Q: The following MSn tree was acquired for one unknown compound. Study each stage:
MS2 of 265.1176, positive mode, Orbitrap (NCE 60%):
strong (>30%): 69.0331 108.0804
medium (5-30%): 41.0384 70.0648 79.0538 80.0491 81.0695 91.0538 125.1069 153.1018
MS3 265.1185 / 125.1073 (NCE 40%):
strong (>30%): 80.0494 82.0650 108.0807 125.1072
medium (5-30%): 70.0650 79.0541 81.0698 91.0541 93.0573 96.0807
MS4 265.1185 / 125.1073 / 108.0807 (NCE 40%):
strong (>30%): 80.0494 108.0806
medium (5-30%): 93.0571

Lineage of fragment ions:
C13H17N2O4+, minus C6H4O4 gives C7H13N2+, minus H3N gives C7H10N+
1. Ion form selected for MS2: [M+H]+
2. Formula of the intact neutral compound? C13H16N2O4
3. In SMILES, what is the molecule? O=C(O)c1ncoc1C1CCCN(C(=O)C2CC2)C1
